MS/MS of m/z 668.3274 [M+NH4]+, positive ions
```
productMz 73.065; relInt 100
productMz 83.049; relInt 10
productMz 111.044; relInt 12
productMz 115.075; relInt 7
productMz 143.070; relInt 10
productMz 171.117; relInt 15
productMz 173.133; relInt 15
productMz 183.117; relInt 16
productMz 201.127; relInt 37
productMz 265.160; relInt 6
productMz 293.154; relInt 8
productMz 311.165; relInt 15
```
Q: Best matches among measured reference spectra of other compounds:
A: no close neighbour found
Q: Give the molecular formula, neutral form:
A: C33H46O13
Q: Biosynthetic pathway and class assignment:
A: Terpenoids > Diterpenoids > Colensane and Clerodane diterpenoids
Q: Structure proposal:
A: CCC(C)(OC(C)=O)C(=O)OC1C(OC(C)=O)CC2C(C)(C3CC4C=COC4O3)C(C)CC(OC(C)=O)C2(COC(C)=O)C12CO2
Q: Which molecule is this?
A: Clerodendrin b acetate
Q: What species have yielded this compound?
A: Volkameria inermis
Q: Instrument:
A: Orbitrap ID-X
Q: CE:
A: 30% (normalized)
